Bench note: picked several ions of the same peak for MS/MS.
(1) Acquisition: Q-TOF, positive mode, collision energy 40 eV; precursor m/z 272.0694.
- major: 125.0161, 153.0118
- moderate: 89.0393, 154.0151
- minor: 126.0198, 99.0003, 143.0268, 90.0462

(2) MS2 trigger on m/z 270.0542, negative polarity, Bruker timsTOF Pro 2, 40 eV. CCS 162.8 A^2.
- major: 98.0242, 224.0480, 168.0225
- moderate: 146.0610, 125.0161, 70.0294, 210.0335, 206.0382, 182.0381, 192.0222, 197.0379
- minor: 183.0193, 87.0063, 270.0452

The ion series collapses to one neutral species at 271.0621 from 272.0694 as [M+H]+; 271.0615 from 270.0542 as [M-H]-.
FORMULA: C12H14ClNO4
FRAGMENTS: from the [M-H]- precursor, 224.0480 C11H11ClNO2-; 168.0225 C8H7ClNO-; 146.0610 C9H8NO-; 125.0161 C7H6Cl-; 98.0242 C4H4NO2-
SMILES: Cc1cc(Cl)cc(C(=O)NCC(C)(O)C(=O)O)c1
